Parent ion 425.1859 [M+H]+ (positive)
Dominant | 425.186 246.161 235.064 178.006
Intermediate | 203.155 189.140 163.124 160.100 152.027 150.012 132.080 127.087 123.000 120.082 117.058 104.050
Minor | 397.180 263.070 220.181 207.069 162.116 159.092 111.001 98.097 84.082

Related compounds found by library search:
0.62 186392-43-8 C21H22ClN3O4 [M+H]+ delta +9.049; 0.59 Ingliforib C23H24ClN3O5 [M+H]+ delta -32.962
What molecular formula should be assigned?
C22H25ClN6O
Product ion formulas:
203.155 C13H19N2+; 163.124 C10H15N2+; 160.100 C10H12N2+; 132.080 C9H10N+; 127.087 C6H11N2O+; 120.082 C8H10N+; 117.058 C8H7N+; 104.050 C7H6N+
Substructures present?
amide, tertiary amine, aniline nitrogen, benzene ring, piperazine, aryl chloride
Structure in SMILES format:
CC(CNC(=O)c1cnnn1-c1ccccc1Cl)N1CCN(c2ccccc2)CC1
Instrument:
Bruker timsTOF Pro 2
Which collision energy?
20/40/60 eV combined
CCS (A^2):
197.3
